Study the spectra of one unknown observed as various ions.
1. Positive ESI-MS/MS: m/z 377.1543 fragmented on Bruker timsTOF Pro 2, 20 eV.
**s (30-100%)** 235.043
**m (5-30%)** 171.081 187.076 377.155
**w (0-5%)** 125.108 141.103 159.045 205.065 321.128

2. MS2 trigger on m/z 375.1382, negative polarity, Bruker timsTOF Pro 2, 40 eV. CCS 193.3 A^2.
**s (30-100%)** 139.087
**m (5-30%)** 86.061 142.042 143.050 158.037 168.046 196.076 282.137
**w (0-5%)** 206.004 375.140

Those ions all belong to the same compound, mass 376.1470 from 377.1543 as [M+H]+; 376.1455 from 375.1382 as [M-H]-.
- What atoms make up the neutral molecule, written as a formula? C19H24N2O4S
- Assign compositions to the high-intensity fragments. from the [M-H]- precursor, 206.004 C10H6O3S-, 143.050 C10H7O-, 139.087 C7H11N2O-, 86.061 C4H8NO-
- Structure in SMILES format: CCOc1ccc(S(=O)(=O)NC2CCN(C(=O)CC)C2)c2ccccc12
